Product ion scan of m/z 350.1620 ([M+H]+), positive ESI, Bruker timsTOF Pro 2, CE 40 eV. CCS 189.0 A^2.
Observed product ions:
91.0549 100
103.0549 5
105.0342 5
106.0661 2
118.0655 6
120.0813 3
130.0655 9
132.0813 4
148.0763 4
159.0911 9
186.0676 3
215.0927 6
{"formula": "C19H19N5O2", "name": "N-benzyl-2-[2-(4-phenyl-1H-1,2,3-triazol-1-yl)acetamido]acetamide", "smiles": "O=C(CNC(=O)Cn1cc(-c2ccccc2)nn1)NCc1ccccc1"}
